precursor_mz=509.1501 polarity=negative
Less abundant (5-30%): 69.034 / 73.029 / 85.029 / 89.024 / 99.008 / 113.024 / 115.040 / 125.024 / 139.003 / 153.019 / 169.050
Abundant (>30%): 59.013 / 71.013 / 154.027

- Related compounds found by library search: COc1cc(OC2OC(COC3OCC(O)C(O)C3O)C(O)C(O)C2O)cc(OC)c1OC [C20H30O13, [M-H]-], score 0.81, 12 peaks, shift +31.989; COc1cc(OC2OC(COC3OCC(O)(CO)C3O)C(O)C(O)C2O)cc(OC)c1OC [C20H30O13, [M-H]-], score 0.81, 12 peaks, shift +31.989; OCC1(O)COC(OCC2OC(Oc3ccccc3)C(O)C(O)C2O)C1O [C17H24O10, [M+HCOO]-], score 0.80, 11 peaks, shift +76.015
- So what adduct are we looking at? [M+HCOO]-
- Exact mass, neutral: 464.1530
- Chemical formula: C19H28O13
- Which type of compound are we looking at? Carbohydrates and carbohydrate conjugates
- What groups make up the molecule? phenol; alcohol; methoxy; glycoside; benzene ring
- Canonical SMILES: COc1cc(OC2OC(COC3OCC(O)(CO)C3O)C(O)C(O)C2O)cc(OC)c1O
- Which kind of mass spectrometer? Orbitrap ID-X
- CE: NCE 60%
